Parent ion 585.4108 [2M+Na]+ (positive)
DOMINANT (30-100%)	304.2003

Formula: C15H27N3O2
Fragments: 304.2003 C15H27N3NaO2+
Instrument: Bruker timsTOF Pro 2
Collision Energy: 20 eV
Ccs: 241.1
